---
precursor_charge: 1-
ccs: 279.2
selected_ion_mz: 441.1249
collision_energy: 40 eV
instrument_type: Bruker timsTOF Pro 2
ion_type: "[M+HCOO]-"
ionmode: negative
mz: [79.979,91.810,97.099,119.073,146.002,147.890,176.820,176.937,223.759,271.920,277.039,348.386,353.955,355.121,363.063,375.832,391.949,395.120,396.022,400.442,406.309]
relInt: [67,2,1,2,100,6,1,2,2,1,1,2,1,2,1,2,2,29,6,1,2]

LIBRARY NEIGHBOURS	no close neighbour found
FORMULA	C20H20N4O3S
FRAGMENTS	395.120 C20H19N4O3S-, 146.002 C3H4N3O2S-
SMILES	NS(=O)(=O)c1cnn(CC(=O)N2CCc3ccccc3C2c2ccccc2)c1
